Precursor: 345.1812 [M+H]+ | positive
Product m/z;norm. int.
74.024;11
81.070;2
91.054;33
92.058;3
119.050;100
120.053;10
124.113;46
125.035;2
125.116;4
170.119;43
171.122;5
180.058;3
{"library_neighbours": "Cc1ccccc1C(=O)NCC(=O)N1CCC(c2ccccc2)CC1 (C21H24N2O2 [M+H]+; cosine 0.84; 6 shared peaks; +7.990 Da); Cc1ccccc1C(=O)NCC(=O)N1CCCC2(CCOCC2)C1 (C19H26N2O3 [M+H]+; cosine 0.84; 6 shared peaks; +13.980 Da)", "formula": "C19H24N2O4", "fragments": "170.119 C9H16NO2+; 124.113 C8H14N+; 119.050 C8H7O+", "rdbe": "9", "smiles": "Cc1ccccc1C(=O)NCC(=O)N1C(C(=O)O)CC2CCCCC21", "instrument": "Bruker timsTOF Pro 2", "collision_energy": "40 eV", "ccs": "184.3"}
